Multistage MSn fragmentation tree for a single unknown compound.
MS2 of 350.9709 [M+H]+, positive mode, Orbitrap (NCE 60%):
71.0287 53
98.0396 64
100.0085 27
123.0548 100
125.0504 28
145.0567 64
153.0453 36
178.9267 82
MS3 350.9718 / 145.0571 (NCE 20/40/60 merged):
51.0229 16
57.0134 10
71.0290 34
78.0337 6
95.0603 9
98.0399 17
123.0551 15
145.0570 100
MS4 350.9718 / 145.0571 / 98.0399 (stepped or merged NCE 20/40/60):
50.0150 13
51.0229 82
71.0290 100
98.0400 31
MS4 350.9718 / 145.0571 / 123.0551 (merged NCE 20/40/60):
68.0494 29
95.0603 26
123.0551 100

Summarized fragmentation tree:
C10H10BrF2N4OS+, minus C4H3BrN2OS gives C6H7F2N2+, minus CH2FN gives C5H5FN+
MolecularFormula: C10H9BrF2N4OS
Assigned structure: O=C(Cn1nc(C(F)F)cc1C)Nc1ncc(Br)s1
Annotated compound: N-(5-bromo-1,3-thiazol-2-yl)-2-[3-(difluoromethyl)-5-methyl-1H-pyrazol-1-yl]acetamide
